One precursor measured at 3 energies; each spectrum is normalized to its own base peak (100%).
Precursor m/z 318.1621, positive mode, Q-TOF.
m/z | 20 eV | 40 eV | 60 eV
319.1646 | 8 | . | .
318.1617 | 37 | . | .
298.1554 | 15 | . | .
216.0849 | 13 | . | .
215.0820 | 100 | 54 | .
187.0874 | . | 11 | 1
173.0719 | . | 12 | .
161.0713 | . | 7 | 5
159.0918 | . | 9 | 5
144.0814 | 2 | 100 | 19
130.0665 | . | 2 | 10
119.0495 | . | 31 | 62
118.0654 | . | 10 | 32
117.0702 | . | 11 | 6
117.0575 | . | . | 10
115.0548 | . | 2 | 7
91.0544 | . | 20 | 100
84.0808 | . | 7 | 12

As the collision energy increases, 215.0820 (C12H11N2O2+) gives way to 91.0544 (C7H7+) as the dominant ion.
1. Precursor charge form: [M+H]+
2. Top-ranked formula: C17H20FN3O2
3. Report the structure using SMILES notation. Cc1ccc(-c2nnc(CCC(=O)N3CCC(C)(F)C3)o2)cc1
